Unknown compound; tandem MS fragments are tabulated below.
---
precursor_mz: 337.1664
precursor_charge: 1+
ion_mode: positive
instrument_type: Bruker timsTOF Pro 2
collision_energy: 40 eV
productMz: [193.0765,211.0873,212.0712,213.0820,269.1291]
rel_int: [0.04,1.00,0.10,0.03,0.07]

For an [M+H]+ ion, the uncharged species has mass 337.1664 - 1.0073 = 336.1591 Da.
Considering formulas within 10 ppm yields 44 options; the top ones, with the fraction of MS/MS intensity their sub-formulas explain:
C10H22FN8O2P +1.2 ppm, 97%
C19H20N4O2 +1.5 ppm, 97%
C9H18F2N10O2 +2.7 ppm, 100%
C11H24N6O4S +3.4 ppm, 100%
Coverage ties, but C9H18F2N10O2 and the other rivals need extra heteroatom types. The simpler C19H20N4O2 is right (+1.5 ppm; RDBE 12).
Assign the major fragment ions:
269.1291 C16H17N2O2+, loss of C3H4N2
212.0712 C13H10NO2+, loss of C6H11N3
211.0873 C13H11N2O+, loss of C6H10N2O
193.0765 C13H9N2+, loss of C6H12N2O2
Structural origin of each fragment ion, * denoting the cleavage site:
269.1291 *CC(C)NC(=O)c1ccc(-c2cccc(C)c2)[nH]c1=O
212.0712 *C(=O)c1ccc(-c2cccc(C)c2)[nH]c1=O
On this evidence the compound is N-[1-(1H-imidazol-1-yl)propan-2-yl]-6-(3-methylphenyl)-2-oxo-1,2-dihydropyridine-3-carboxamide (C19H20N4O2), SMILES Cc1cccc(-c2ccc(C(=O)NC(C)Cn3ccnc3)c(=O)[nH]2)c1.
